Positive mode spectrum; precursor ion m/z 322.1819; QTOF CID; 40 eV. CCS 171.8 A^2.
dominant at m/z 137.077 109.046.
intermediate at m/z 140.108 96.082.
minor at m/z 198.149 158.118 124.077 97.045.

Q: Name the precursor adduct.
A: [M+H]+
Q: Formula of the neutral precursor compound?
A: C18H24FNO3
Q: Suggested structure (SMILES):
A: O=C(N1CCCC(CCC(=O)O)C1)C(C)(C)c1ccc(F)cc1
